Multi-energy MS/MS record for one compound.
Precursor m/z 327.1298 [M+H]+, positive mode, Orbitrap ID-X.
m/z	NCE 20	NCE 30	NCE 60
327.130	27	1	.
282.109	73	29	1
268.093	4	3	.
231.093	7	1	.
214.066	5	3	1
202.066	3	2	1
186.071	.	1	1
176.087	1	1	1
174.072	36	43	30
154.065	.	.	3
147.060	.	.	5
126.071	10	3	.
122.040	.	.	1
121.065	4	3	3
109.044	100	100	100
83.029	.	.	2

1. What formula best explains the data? C19H16F2N2O
2. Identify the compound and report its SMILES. O=C(Cc1cccn1-c1ccc(F)cc1)NCc1ccc(F)cc1
3. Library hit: 2-[1-(4-FLUOROPHENYL)-1H-PYRROL-2-YL]-N-[(4-FLUOROPHENYL)METHYL]ACETAMIDE
